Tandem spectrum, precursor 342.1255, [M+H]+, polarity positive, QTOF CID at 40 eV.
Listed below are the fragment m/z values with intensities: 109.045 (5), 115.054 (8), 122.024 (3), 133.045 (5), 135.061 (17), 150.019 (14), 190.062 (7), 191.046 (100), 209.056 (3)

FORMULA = C18H16FN3O3
SMILES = c1nc2oc(C)c(C(=O)NC3CC3c3ccc(F)cc3)c2c(=O)n1C
